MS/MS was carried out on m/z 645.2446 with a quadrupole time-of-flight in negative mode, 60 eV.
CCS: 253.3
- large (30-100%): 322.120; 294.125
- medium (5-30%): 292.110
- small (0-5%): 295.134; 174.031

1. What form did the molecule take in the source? [2M-H]-
2. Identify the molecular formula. C18H17N3O3
3. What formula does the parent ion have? C36H33N6O6-
4. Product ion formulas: 322.120 C18H16N3O3-; 294.125 C17H16N3O2-; 292.110 C17H14N3O2-
5. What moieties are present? amide, lactam, benzene ring, pyridine, pyrrolidine
6. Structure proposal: O=C1COc2ncc(C(=O)N3CCC(c4ccccc4)C3)cc2N1
7. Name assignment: 7-(3-phenylpyrrolidine-1-carbonyl)-1H,2H,3H-pyrido[2,3-b][1,4]oxazin-2-one
